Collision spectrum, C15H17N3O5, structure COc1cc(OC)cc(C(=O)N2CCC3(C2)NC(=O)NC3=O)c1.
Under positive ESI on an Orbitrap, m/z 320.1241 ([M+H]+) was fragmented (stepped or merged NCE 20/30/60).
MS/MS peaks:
mz	INTENSITY	Annotation
77.0385	26	C6H5+
79.0541	37	C6H7+
92.0256	23	C6H4O+
94.0412	24	C6H6O+
95.0491	115	C6H7O+
105.0446	21
107.0127	28	C6H3O2+
109.0647	35	C7H9O+
122.0362	346	C7H6O2+
125.0596	93	C7H9O2+
155.0702	220
165.0547	1000	C9H9O3+
320.1243	23	C15H18N3O5+
